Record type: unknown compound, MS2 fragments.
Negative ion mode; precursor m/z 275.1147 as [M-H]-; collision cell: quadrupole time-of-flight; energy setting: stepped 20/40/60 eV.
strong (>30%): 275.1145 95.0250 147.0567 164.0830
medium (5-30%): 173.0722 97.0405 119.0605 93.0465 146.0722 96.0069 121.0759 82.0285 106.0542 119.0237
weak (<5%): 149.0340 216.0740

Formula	C13H16N4O3
Smiles	C#CCCC1(CCC(=O)NCc2cc(OC)no2)N=N1
